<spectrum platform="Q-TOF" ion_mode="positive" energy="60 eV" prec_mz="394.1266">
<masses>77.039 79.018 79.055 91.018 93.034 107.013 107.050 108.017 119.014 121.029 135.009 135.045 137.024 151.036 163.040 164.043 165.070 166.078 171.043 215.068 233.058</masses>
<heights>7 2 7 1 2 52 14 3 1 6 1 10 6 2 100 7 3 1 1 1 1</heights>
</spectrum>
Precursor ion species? [M+H]+
Identify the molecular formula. C20H18F3NO4
Give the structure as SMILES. O=C(c1cccc2c1OCCO2)N1CCOC(c2cccc(C(F)(F)F)c2)C1
